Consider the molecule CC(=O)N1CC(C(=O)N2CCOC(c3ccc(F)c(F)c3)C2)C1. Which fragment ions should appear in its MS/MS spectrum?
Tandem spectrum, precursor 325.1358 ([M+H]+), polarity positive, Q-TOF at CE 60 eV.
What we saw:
```
127.036:100 "C7H5F2+"
141.051:27 "C8H7F2+"
101.039:22 "C8H5+"
154.046:21 "C8H6F2N+"
145.045:20 "C10H6F+"
133.045:17 "C9H6F+"
164.044:17 "C10H6F2+"
166.047:16 "C9H6F2N+"
153.038:16 "C8H5F2N+"
140.043:15 "C8H6F2+"
155.053:14
70.029:14 "C3H4NO+"
182.078:13 "C10H10F2N+"
121.045:13 "C8H6F+"
109.045:13 "C7H6F+"
200.088:13 "C13H11FN+"
139.036:12 "C8H5F2+"
153.050:12 "C9H7F2+"
156.063:10 "C8H8F2N+"
136.056:10 "C8H7FN+"
```
CCS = 170.7
